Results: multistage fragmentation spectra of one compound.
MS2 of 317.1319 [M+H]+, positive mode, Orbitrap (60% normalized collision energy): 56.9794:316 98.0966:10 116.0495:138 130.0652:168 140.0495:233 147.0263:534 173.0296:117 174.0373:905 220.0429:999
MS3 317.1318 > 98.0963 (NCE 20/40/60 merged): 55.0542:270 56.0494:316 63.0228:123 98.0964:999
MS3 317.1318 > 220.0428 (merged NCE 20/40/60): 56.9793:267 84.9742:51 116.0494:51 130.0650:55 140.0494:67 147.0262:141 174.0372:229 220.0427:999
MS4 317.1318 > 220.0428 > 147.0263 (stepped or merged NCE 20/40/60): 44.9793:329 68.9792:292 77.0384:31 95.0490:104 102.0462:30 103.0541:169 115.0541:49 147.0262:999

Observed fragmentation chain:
C17H21N2O2S+ -(C11H9NO2S)-> C6H12N+
Best-fit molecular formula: C17H20N2O2S
Propose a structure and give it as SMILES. Cc1ccccc1-c1nc(C(=O)N2CCOCC(C)C2)cs1
